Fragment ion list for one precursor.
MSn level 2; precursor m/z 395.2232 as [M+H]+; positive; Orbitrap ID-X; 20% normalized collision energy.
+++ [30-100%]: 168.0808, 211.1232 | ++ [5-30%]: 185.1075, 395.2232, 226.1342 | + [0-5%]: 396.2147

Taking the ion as [M+H]+, the neutral mass is 395.2232 - 1.0073 = 394.2159 Da.
Note: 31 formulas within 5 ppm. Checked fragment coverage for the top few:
C26H26N4 +0.4 ppm, 98%
C16H24F2N10 +1.5 ppm, 98%
C18H30N6O2S +2.1 ppm, 98%
C23H27FN4O -2.5 ppm, 98%
C10H26F4N10O2 -4.3 ppm, 98%
Tie-break: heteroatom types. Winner C26H26N4 (+0.4 ppm, RDBE 16); runner-up C16H24F2N10 needs more element kinds.
Explaining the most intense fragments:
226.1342 C14H16N3+, loss of C12H11N
211.1232 C14H15N2+, loss of C12H12N2
185.1075 C12H13N2+, loss of C14H14N2
168.0808 C12H10N+, loss of C14H17N3
How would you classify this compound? Pyridines and derivatives / Phenylpyridines
Everything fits c1(-c2ccc(CNCCNCc3ccc(-c4ccccn4)cc3)cc2)ccccn1, a C26H26N4 molecule.
